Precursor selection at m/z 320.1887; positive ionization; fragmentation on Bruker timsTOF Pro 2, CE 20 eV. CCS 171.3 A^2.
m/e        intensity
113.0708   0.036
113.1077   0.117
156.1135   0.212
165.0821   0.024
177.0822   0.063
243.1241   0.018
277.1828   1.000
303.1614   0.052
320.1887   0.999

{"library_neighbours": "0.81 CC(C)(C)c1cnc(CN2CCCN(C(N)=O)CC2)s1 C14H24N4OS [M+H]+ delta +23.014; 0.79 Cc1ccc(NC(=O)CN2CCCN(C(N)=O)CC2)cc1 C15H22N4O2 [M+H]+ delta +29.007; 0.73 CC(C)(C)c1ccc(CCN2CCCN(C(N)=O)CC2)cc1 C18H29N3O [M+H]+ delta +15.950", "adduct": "[M+H]+", "neutral_mass": "319.1808", "formula": "C16H22FN5O", "neutral_losses": "CHNO (isocyanic acid) to 277.1828", "groups": "tertiary amine, urea, benzene ring, imidazole, aryl fluoride", "smiles": "CCn1c(CN2CCCN(C(N)=O)CC2)nc2cc(F)ccc21"}
